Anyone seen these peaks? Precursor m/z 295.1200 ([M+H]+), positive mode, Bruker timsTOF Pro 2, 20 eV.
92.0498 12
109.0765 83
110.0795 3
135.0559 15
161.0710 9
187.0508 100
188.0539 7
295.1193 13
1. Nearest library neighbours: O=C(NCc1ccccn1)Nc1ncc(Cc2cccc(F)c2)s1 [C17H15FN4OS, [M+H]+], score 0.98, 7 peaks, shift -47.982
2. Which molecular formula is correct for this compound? C16H14N4O2
3. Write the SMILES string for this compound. c1ccnc(CNC(=O)Nc2cc(-c3ccccc3)on2)c1
